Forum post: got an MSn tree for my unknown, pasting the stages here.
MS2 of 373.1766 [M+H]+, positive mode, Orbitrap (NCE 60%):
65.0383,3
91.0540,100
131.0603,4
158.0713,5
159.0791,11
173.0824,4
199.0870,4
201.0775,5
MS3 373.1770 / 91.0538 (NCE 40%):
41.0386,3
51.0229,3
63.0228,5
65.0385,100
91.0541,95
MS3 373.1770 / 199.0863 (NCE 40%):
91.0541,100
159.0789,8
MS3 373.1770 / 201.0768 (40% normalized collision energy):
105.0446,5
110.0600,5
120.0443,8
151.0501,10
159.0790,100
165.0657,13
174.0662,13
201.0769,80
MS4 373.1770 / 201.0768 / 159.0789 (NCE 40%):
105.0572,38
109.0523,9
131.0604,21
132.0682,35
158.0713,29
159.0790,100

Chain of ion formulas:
C21H21N6O+, minus C14H14N6O gives C7H7+
C21H21N6O+, minus C9H10N4 gives C12H11N2O+
C21H21N6O+, minus C11H12N2 gives C10H9N4O+, minus CNO gives C9H9N3+
FORMULA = C21H20N6O
SMILES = Cc1c(C(=O)NCc2ccc(-n3ccnc3)nc2)cnn1Cc1ccccc1
